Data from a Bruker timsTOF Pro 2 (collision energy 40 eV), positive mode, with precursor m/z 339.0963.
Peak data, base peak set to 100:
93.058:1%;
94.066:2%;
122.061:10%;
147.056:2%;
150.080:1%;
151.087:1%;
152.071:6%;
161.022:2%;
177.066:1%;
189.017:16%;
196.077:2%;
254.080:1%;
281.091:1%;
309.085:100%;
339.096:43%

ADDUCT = [M+H]+
NEUTRAL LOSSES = CH2O (formaldehyde) to 309.085
FORMULA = C16H13F3N2O3
SMILES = O=C(Nc1cnc2c(c1)COCC2)c1cccc(OC(F)(F)F)c1
